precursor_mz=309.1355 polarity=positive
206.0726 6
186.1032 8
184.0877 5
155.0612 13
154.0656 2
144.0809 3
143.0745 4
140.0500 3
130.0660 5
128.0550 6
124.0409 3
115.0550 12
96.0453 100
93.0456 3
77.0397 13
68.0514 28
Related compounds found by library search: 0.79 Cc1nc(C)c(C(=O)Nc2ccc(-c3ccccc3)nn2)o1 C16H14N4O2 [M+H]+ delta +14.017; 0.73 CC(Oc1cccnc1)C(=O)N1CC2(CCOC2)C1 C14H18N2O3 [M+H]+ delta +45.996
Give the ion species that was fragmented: [M+H]+
Empirical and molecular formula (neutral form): C17H16N4O2
Anything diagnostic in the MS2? 77.0397 = phenyl
Which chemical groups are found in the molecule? amide, benzene ring
Translate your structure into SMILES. n1nc(N(C)C(=O)c2oc(C)nc2C)ccc1-c1ccccc1
Assigned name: N,2,4-trimethyl-N-(6-phenylpyridazin-3-yl)-1,3-oxazole-5-carboxamide
Which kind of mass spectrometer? Bruker timsTOF Pro 2
Collision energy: 60 eV
CCS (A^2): 176.9
